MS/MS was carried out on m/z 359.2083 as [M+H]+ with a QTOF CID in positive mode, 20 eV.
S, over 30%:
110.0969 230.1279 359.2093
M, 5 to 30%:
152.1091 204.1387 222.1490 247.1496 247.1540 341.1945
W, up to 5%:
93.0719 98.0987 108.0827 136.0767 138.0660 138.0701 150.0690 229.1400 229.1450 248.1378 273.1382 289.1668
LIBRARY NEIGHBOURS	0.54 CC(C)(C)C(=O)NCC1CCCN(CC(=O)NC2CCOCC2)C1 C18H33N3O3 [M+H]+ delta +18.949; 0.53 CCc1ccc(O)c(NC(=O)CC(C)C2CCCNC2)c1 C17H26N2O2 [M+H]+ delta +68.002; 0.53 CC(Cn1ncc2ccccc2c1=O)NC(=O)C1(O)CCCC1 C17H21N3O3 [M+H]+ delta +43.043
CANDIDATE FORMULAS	C10H28FN8O3P (+1.2 ppm), C19H26N4O3 (+1.5 ppm), C16H27FN4O4 (-1.7 ppm), C11H31ClN8OS (-5.5 ppm), C17H25F3N4O (+8.3 ppm); 45 CHNOPSFCl formulas within 10 ppm
FORMULA	C19H26N4O3
FRAGMENTS	230.1279 C13H16N3O+, 222.1490 C13H20NO2+, 204.1387 C13H18NO+, 152.1091 C9H14NO+, 150.0690 C7H8N3O+, 138.0660 C6H8N3O+, 136.0767 C8H10NO+, 110.0969 C7H12N+
SMILES	Cc1cnc(C(=O)N2CCC(NC(=O)CC3(O)CCC3)C23CCC3)cn1
NAME	2-(1-hydroxycyclobutyl)-N-[5-(5-methylpyrazine-2-carbonyl)-5-azaspiro[3.4]octan-8-yl]acetamide
